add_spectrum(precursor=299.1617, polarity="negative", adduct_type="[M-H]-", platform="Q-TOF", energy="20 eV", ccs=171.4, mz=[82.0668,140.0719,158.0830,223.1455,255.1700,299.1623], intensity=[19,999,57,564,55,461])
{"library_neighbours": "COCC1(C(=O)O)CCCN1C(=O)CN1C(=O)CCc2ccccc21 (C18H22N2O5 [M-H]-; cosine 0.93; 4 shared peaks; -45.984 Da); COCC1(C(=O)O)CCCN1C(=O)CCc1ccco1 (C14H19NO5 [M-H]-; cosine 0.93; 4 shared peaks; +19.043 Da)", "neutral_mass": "300.1685", "formula": "C14H24N2O5", "smiles": "COCC1(C(=O)O)CCCN1C(=O)CNC(=O)C(C)(C)C", "name": "1-[2-(2,2-dimethylpropanamido)acetyl]-2-(methoxymethyl)pyrrolidine-2-carboxylic acid"}
